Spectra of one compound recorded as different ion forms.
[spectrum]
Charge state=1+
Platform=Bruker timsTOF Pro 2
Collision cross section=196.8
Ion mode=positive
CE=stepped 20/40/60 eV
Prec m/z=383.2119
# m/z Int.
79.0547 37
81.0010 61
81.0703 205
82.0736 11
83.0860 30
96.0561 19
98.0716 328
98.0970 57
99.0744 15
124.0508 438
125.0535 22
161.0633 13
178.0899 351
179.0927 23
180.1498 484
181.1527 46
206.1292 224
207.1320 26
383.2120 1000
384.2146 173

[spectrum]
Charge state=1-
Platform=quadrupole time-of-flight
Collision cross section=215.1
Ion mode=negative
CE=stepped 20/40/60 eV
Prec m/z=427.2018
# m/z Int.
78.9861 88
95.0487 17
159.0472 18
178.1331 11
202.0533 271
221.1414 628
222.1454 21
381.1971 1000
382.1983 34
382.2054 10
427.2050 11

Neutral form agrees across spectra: 382.2046 from 383.2119 as [M+H]+, 382.2036 from 427.2018 as [M+HCOO]-.
What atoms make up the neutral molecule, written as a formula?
C18H30N4O3S
Can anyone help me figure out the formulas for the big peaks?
from the [M+HCOO]- precursor, 381.1971 C18H29N4O3S-; 221.1414 C11H17N4O-; 202.0533 C8H12NO3S-; 78.9861 CH3O2S-
Can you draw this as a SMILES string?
Cc1cc(NC(=O)NC2CCCCC2S(C)(=O)=O)nn1C1CCCCC1
